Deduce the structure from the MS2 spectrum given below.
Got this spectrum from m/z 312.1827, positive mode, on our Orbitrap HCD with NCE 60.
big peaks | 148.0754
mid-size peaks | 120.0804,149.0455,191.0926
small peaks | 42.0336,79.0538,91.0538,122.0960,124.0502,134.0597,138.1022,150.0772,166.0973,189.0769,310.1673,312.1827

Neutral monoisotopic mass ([M+H]+): 312.1827 - 1.0073 = 311.1754 Da
Within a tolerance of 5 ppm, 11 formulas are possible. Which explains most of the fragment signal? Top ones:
C14H22FN5O2 -1.1 ppm, 99%
C17H21N5O +2.6 ppm, 99%
C15H26N3O2P -2.7 ppm, 88%
C16H26ClN3O -3.3 ppm, 88%
Candidate C17H21N5O preferred (+2.6 ppm, RDBE 10); candidates such as C14H22FN5O2 achieve the same coverage only with more heteroatom kinds.
Candidate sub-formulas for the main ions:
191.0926 C9H11N4O+, loss of C8H11N
149.0455 C6H5N4O+, loss of C11H17N
148.0754 C9H10NO+, loss of C8H12N4
120.0804 C8H10N+, loss of C9H12N4O
Substructures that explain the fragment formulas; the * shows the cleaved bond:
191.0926 *C(=O)Nc1cnc(N2CCCC2)nc1
148.0754 *C(=O)c1ccc(N(C)C)cc1
120.0804 *c1ccc(N(C)C)cc1
Solution: 4-(DIMETHYLAMINO)-N-[2-(PYRROLIDIN-1-YL)PYRIMIDIN-5-YL]BENZAMIDE (C17H21N5O), SMILES CN(C)c1ccc(C(=O)Nc2cnc(N3CCCC3)nc2)cc1.
